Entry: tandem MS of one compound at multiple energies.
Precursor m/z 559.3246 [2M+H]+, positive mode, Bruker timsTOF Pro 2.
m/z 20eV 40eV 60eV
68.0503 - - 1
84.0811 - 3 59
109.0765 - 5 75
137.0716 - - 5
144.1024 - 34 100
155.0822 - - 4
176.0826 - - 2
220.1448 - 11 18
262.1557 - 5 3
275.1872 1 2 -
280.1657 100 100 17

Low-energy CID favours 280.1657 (C14H22N3O3+), whereas high-energy CID favours 144.1024 (C7H14NO2+).
1. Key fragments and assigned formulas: 280.1657 C14H22N3O3+, 220.1448 C12H18N3O+, 144.1024 C7H14NO2+, 109.0765 C6H9N2+, 84.0811 C5H10N+
2. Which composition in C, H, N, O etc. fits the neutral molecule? C14H21N3O3
3. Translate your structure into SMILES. Cc1n[nH]c(C)c1CC(=O)N1CCCCC1CC(=O)O
